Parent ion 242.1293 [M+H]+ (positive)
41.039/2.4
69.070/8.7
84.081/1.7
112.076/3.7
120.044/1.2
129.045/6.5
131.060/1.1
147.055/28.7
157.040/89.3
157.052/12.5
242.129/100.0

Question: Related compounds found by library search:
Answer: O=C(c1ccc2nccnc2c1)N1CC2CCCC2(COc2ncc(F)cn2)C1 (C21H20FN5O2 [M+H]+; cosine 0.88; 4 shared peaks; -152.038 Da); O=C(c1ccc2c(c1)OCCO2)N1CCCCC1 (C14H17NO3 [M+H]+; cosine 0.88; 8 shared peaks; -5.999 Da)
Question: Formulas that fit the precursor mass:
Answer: C6H17ClFN7 (+0.9 ppm), C14H15N3O (+2.1 ppm), C12H20NO2P (-4.7 ppm), C6H19N5O3S (+4.8 ppm); 5 CHNOPSFCl formulas within 5 ppm
Question: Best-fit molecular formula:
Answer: C14H15N3O
Question: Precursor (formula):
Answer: C14H16N3O+
Question: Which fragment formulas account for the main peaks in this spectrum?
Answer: 157.040 C9H5N2O+; 129.045 C8H5N2+; 69.070 C5H9+
Question: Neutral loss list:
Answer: C5H11N (piperidine) to 157.040
Question: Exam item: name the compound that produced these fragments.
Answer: Ampalex
Question: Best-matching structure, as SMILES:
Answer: O=C(c1ccc2nccnc2c1)N1CCCCC1
Question: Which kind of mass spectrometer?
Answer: Orbitrap ID-X
Question: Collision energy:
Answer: merged NCE 20/45/60
